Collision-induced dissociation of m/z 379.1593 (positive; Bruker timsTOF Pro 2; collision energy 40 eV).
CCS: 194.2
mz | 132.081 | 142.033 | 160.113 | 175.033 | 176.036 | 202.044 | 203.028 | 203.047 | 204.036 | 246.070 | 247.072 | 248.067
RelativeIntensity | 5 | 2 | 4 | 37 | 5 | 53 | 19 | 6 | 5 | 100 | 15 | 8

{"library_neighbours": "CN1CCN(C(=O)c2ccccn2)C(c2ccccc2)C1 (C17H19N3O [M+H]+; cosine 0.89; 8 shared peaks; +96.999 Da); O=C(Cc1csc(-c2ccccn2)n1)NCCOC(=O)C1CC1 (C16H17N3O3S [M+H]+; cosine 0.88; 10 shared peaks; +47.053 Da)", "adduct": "[M+H]+", "candidate_formulas": "C21H22N4OS (+1.6 ppm), C13H23F5N4OS (+2.0 ppm), C12H22N6O8 (+5.6 ppm), C21H27FOS2 (+8.7 ppm); 108 CHNOPSFCl formulas within 10 ppm", "formula": "C21H22N4OS", "fragments": "246.070 C12H12N3OS+, 202.044 C10H8N3S+, 175.033 C9H7N2S+", "smiles": "O=C(Cc1csc(-c2cccnc2)n1)NCCN1CCCc2ccccc21", "name": "2-[2-(pyridin-3-yl)-1,3-thiazol-4-yl]-N-[2-(1,2,3,4-tetrahydroquinolin-1-yl)ethyl]acetamide"}
